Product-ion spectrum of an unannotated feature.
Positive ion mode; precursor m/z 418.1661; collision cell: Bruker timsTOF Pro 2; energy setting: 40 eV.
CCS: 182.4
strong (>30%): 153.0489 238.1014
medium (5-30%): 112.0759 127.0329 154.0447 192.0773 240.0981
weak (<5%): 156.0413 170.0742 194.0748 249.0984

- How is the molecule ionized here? [M+H]+
- Determine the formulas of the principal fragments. 238.1014 C11H16N3OS+; 192.0773 C9H10N3O2+; 154.0447 C6H8N3S+; 153.0489 C7H9N2S+; 127.0329 C5H7N2S+
- Suggest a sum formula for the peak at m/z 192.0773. C9H10N3O2+
- Identify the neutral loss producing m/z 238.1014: C7H8N4O2
- Suggest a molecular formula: C18H23N7O3S
- Calculate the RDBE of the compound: 11
- Structure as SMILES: Cn1c(=O)c2c(ncn2CCCC(=O)N2CCN(c3nccs3)CC2)n(C)c1=O
